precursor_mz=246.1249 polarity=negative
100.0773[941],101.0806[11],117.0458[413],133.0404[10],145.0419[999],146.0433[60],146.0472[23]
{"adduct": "[M-H]-", "candidate_formulas": "C13H17N3O2 (+0.4 ppm), C8H18ClN7 (+3.9 ppm), C8H17F4N3O (+5.7 ppm), C11H22NO3P (-6.3 ppm), C12H22ClNO2 (-7.0 ppm); 6 CHNOPSFCl formulas within 10 ppm", "formula": "C13H17N3O2", "precursor_ion": "C13H16N3O2-", "rdbe": "7", "smiles": "CC(C)(C)C(=O)NCc1ccc2[nH]c(=O)[nH]c2c1", "instrument": "Bruker timsTOF Pro 2", "collision_energy": "40 eV", "ccs": "169.1"}
